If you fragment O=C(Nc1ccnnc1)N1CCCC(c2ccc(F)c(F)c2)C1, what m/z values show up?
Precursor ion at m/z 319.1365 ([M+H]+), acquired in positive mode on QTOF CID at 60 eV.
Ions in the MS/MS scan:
"M/Z","norm. int.","annotation"
"206.0778","2","C12H10F2N+"
"165.0496","2","C10H7F2+"
"164.0411","15",""
"153.0508","13","C9H7F2+"
"151.0357","9","C9H5F2+"
"146.0529","2",""
"141.0516","3","C8H7F2+"
"140.0316","2",""
"133.0453","15","C9H6F+"
"127.0358","100","C7H5F2+"
"122.0354","34","C5H4N3O+"
"107.0296","4","C7H4F+"
"101.0203","6",""
"97.0404","2","C4H5N2O+"
